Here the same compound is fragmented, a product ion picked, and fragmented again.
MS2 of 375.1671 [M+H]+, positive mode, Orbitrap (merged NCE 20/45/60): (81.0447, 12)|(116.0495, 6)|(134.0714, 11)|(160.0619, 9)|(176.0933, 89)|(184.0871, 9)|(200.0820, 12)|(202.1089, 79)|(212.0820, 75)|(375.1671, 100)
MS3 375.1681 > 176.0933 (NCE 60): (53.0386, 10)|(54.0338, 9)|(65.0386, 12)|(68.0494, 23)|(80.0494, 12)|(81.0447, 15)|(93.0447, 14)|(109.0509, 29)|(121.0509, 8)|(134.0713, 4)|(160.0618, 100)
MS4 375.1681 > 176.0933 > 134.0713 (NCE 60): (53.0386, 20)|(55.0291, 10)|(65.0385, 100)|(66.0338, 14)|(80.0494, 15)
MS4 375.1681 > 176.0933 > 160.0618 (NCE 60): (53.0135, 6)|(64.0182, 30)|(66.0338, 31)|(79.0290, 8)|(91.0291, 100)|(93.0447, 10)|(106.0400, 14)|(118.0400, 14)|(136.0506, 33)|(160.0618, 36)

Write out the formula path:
C19H19N8O+ -(C11H9N3O)-> C8H10N5+ -(CH2N2)-> C7H8N3+
C19H19N8O+ -(C11H9N3O)-> C8H10N5+ -(CH4)-> C7H6N5+
Formula	C19H18N8O
Smiles	N1(c2c(C)c(C)nc3ncnn23)CC(n2nc(-c3ccncc3)ccc2=O)C1
